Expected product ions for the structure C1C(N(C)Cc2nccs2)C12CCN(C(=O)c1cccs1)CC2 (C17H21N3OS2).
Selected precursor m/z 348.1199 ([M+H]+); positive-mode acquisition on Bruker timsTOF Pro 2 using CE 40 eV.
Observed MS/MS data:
263.1217 10 C14H19N2OS+
220.0792 2 C12H14NOS+
218.0638 7 C12H12NOS+
136.1127 3 C9H14N+
124.1127 2 C8H14N+
110.9906 100 C5H3OS+
110.0968 6 C7H12N+
98.0064 7 C4H4NS+
Ion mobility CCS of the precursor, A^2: 174.7
